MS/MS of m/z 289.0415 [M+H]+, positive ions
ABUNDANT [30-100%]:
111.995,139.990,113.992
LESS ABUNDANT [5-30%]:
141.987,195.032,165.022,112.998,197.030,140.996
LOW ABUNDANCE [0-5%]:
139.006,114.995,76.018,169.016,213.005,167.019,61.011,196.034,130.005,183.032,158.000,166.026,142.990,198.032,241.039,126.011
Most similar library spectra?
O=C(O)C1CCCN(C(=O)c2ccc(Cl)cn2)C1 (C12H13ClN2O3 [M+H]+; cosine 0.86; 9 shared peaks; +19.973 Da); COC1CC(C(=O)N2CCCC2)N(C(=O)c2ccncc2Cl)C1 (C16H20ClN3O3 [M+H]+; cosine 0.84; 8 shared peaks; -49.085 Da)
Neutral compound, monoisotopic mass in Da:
288.0335
Possible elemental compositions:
C12H8F4N2S (-0.7 ppm), C11H11Cl2FN4 (-0.9 ppm), C11H13ClN2O3S (+2.4 ppm), C13H14Cl2O3 (+7.7 ppm); 58 CHNOPSFCl formulas within 10 ppm
Elemental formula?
C11H13ClN2O3S
Q: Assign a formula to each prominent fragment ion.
195.032 C9H8ClN2O+; 139.990 C6H3ClNO+; 111.995 C5H3ClN+
Annotated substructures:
carboxylic acid, amide, thioether, pyridine, aryl chloride
Tentative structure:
CSCCC(NC(=O)c1cc(Cl)ccn1)C(=O)O
Which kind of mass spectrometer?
Bruker timsTOF Pro 2
Energy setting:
40 eV
CCS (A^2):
162.0
